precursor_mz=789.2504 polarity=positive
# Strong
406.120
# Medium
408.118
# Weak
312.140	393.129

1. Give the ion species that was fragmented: [2M+Na]+
2. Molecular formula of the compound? C20H21N3O3S
3. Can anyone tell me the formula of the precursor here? C40H42N6NaO6S2+
4. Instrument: Bruker timsTOF Pro 2
5. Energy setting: 20/40/60 eV combined
6. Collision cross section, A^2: 274.0
